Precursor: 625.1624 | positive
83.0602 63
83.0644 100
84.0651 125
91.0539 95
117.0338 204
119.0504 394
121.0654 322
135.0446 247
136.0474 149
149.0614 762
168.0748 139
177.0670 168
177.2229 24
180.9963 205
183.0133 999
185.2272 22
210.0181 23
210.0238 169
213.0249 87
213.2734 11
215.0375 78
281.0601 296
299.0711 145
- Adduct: [2M+H]+
- Which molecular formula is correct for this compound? C13H16N2O5S
- 2D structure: COC(=O)c1ccc(C)c(S(=O)(=O)N2CC(=O)N(C)C2)c1
- MS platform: Bruker timsTOF Pro 2
- Collision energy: 60 eV
- Collision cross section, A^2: 227.3
